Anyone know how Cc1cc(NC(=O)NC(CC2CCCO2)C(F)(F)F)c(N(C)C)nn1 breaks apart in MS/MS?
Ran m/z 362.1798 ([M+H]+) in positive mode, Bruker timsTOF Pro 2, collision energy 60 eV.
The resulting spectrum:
+++ [>30%]	93.045 / 110.072 / 138.090 / 151.098 / 153.114 / 179.093
++ [5-30%]	109.064 / 136.051
Ion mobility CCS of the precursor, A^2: 183.9
